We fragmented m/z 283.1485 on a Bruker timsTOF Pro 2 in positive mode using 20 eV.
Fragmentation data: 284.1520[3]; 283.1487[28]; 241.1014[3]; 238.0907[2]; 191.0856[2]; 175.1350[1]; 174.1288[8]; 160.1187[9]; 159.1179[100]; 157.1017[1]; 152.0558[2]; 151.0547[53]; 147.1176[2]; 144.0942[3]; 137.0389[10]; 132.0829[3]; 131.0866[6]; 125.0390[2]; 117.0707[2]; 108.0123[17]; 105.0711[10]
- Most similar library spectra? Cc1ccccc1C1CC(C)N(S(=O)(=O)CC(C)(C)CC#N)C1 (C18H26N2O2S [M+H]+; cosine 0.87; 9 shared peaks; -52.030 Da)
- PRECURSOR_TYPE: [M+H]+
- Monoisotopic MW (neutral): 282.1402
- Formula: C14H22N2O2S
- What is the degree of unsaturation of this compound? 5
- Connectivity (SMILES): Cc1ccccc1C1CC(C)N(S(=O)(=O)N(C)C)C1
- Compound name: N,N,2-trimethyl-4-(2-methylphenyl)pyrrolidine-1-sulfonamide
